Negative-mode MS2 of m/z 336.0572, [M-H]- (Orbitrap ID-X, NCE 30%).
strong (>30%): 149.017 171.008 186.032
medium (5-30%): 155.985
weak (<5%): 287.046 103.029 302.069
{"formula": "C15H16ClN3O2S", "smiles": "COc1cc(NC(=S)NCc2cccnc2)c(OC)cc1Cl", "name": "1-(4-chloro-2,5-dimethoxyphenyl)-3-(pyridin-3-ylmethyl)thiourea"}
